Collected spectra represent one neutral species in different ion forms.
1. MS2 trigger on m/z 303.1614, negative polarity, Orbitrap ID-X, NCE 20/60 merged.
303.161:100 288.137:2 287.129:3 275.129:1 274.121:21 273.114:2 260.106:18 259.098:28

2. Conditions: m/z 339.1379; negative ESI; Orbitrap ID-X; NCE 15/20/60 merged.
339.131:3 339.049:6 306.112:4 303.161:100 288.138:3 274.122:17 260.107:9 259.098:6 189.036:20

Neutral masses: 304.1687 from 303.1614 as [M-H]-, 304.1685 from 339.1379 as [M+Cl]-.
1. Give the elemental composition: C19H20N4
2. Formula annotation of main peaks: from the [M-H]- precursor, 274.121 C17H14N4-; 260.106 C16H12N4-; 259.098 C16H11N4-
3. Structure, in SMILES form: CCCc1nc2c(C)cc(-c3nc4ccccc4n3C)cc2[nH]1
